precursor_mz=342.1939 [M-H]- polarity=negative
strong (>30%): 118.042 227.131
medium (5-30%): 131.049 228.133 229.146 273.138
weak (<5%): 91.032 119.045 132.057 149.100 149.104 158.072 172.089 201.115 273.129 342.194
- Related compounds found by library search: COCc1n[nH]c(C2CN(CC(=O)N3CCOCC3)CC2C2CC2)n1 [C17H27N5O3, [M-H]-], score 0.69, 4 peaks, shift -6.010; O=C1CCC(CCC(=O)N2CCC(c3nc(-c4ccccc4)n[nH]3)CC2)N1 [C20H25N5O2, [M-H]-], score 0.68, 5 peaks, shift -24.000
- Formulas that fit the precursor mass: C18H25N5O2 (+1.0 ppm), C12H31Cl2N7 (-1.8 ppm), C15H26FN5O3 (-2.3 ppm); 28 CHNOPSFCl formulas within 10 ppm
- Candidate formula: C18H25N5O2
- Please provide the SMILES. O=C(C(C)N1CCC(CNc2ccc(C#N)cn2)C1)N1CCOCC1
- MS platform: Bruker timsTOF Pro 2
- CE: 40 eV
- CCS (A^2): 184.6
